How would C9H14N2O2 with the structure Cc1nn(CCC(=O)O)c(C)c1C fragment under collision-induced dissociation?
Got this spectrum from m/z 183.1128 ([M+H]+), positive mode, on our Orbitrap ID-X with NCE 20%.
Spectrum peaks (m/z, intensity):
55.018  0.03
57.070  0.08
111.091  0.64
123.091  0.07
127.050  0.26
165.102  0.41
183.113  1.00
